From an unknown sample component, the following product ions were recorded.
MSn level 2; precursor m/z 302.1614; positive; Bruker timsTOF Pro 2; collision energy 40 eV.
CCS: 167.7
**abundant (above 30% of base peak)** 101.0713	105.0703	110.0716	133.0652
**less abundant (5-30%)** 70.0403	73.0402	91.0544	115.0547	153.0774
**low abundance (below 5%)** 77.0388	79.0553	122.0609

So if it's [M+H]+, the molecule itself is 302.1614 - 1.0073 = 301.1541 Da.
How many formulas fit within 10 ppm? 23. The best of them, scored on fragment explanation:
C15H19N5O2 +0.8 ppm, 100%
C12H20FN5O3 -3.0 ppm, 97%
C10H20ClN9 +3.7 ppm, 97%
C13H24N3O3P -4.7 ppm, 97%
C13H18F3N5 +8.9 ppm, 100%
No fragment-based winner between C15H19N5O2 and C13H18F3N5; C15H19N5O2 is assigned (+0.8 ppm, RDBE 9).
The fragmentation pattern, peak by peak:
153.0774 C6H9N4O+, loss of C9H11NO
133.0652 C9H9O+, loss of C6H11N5O
115.0547 C9H7+, loss of C6H13N5O2
110.0716 C5H8N3+, loss of C10H12N2O2
105.0703 C8H9+, loss of C7H11N5O2
101.0713 C4H9N2O+, loss of C11H11N3O
91.0544 C7H7+, loss of C8H13N5O2; benzyl/tropylium
73.0402 C2H5N2O+, loss of C13H15N3O
70.0403 C2H4N3+, loss of C13H16N2O2
Observed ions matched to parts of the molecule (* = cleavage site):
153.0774 *C(=O)NCCCn1cncn1
133.0652 *C1c2ccccc2CC1O
115.0547 *C1Cc2ccccc2C1*
110.0716 *CCCn1cncn1
The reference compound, O=C(NCCCn1cncn1)NC1c2ccccc2CC1O, has the formula C15H19N5O2.
